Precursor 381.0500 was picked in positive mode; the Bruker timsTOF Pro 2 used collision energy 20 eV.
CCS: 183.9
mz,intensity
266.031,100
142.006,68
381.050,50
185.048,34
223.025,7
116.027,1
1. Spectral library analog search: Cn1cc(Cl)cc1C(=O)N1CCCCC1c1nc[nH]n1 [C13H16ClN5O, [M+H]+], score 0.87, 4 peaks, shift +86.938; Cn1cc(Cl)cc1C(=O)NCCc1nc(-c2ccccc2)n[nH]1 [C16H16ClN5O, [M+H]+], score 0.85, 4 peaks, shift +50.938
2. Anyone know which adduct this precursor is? [M+H]+
3. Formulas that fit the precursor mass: C14H13Cl2F3N4O (+2.3 ppm), C21H11F2O3P (+3.5 ppm), C14H8F3N6O2P (+7.6 ppm), C15H16F3O4PS (-8.4 ppm), C11H7F2N10O2P (-8.4 ppm); 202 CHNOPSFCl formulas within 10 ppm
4. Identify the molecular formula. C14H13Cl2F3N4O
5. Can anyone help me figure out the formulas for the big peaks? 223.025 C8H7ClF3N2+; 185.048 C8H10ClN2O+; 142.006 C6H5ClNO+
6. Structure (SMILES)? Cn1cc(Cl)cc1C(=O)NCCNc1ncc(C(F)(F)F)cc1Cl
